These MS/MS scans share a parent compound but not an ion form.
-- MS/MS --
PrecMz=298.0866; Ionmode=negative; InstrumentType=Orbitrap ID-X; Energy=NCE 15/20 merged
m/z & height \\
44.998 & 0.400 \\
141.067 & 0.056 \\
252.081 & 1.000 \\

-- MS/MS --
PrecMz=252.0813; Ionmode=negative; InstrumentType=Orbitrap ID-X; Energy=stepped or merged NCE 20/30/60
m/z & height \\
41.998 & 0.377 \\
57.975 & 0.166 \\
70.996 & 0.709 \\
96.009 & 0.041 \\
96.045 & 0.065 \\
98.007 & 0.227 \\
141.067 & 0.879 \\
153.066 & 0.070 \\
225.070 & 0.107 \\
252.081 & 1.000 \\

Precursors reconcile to 253.0884 from 298.0866 as [M+HCOO]-; 253.0886 from 252.0813 as [M-H]-.
Neutral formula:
C11H15N3O2S
Main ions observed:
from the [M+HCOO]- precursor, 252.081 C11H14N3O2S-, 141.067 C6H9N2O2-
Propose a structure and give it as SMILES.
Cc1ncsc1CNC(=O)C1CCNC(=O)C1
